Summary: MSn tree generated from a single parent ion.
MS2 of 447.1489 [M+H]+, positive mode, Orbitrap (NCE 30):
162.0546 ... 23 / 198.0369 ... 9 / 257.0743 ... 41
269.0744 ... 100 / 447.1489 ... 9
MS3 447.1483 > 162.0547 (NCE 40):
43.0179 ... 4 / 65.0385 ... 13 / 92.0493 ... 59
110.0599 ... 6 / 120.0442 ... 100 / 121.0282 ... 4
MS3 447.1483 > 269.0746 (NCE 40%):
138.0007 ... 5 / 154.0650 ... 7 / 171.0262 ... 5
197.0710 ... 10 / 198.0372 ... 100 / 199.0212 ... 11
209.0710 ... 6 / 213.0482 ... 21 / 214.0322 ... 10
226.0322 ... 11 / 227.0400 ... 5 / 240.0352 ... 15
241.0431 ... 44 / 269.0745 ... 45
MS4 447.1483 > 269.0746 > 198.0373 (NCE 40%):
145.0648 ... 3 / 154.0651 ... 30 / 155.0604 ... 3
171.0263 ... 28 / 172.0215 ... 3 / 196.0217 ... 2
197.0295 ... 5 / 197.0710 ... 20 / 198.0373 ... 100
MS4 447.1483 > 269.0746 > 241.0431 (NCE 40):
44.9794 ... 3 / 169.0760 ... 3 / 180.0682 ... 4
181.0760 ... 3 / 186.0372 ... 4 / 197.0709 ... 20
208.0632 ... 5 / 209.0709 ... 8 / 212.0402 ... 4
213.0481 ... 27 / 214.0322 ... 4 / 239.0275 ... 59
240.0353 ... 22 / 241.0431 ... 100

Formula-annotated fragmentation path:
C24H23N4O3S+ -(C15H15N3OS)-> C9H8NO2+
C24H23N4O3S+ -(C9H10N2O2)-> C15H13N2OS+ -(C3H5NO)-> C12H8NS+
C24H23N4O3S+ -(C9H10N2O2)-> C15H13N2OS+ -(C2H4)-> C13H9N2OS+
Formula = C24H22N4O3S
Smiles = CCN1C(=O)c2cccnc2Sc2cc(CNC(=O)c3ccc(NC(C)=O)cc3)ccc21
Name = 4-ACETAMIDO-N-[(6-ETHYL-5-OXO-5,6-DIHYDROPYRIDO[2,3-B][1,5]BENZOTHIAZEPIN-9-YL)METHYL]BENZAMIDE
